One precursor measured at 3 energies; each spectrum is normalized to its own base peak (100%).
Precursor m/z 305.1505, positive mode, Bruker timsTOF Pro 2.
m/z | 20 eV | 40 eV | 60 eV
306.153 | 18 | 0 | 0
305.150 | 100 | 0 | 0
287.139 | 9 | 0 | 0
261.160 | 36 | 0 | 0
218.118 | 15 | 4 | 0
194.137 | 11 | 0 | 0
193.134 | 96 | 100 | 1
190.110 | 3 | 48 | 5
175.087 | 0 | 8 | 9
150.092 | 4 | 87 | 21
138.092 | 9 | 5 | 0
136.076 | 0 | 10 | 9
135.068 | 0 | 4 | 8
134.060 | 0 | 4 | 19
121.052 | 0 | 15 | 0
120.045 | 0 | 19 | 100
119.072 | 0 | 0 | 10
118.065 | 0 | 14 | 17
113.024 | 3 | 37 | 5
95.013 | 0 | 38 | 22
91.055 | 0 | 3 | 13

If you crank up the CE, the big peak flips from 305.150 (C17H17N6+) to 120.045 (C5H4N4+).
Fragmented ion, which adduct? [M+H-H2O]+. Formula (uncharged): C17H18N6O. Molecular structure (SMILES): Nc1ccc(C2CCCN2C(=O)Cn2cc3ccccc3n2)nn1.
